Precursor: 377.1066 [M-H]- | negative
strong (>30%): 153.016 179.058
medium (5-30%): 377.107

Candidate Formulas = C17H16F2N4O4 (-0.2 ppm), C19H23Cl2F3 (+2.6 ppm), C11H20FN8O2PS (-3.4 ppm), C21H24Cl2O2 (-3.9 ppm), C15H24ClFN4S2 (+6.3 ppm); 146 CHNOPSFCl formulas within 10 ppm
Formula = C17H16F2N4O4
Groups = ester, benzene ring, imidazole, pyrimidine, aryl fluoride
Smiles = Cn1c(=O)c2c(ncn2CCOC(=O)Cc2cccc(F)c2F)n(C)c1=O
Name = 2-(1,3-dimethyl-2,6-dioxo-2,3,6,7-tetrahydro-1H-purin-7-yl)ethyl 2-(2,3-difluorophenyl)acetate
Instrument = Bruker timsTOF Pro 2
Collision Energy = 20 eV
Ccs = 189.5
